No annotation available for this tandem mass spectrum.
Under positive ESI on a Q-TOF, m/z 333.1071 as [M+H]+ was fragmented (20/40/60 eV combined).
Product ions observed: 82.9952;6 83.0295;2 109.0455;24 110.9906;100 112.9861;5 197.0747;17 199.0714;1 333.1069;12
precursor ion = C17H18FN2O2S+
formula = C17H17FN2O2S
smiles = O=C(Cc1ccccc1F)N1CCN(C(=O)c2ccsc2)CC1
name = 2-(2-fluorophenyl)-1-[4-(thiophene-3-carbonyl)piperazin-1-yl]ethan-1-one
